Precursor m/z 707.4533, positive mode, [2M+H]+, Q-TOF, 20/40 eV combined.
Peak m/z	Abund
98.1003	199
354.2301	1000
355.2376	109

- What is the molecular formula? C20H27N5O
- Assign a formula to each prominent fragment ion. 354.2301 C20H28N5O+
